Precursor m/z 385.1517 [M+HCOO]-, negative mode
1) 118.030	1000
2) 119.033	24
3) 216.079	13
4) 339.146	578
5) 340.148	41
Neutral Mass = 340.1535
Candidate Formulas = C18H20N4O3 (-0.1 ppm), C15H24ClF3N2O (+1.7 ppm), C16H27F3S2 (+8.4 ppm); 48 CHNOPSFCl formulas within 10 ppm
Formula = C18H20N4O3
Precursor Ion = C19H21N4O5-
Fragments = 339.146 C18H19N4O3-, 118.030 C7H4NO-
Smiles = N#Cc1ccc(OC2CN(C(=O)NC(C)c3c(C)noc3C)C2)cc1
Instrument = Bruker timsTOF Pro 2
Collision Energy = 20 eV
Ccs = 195.9
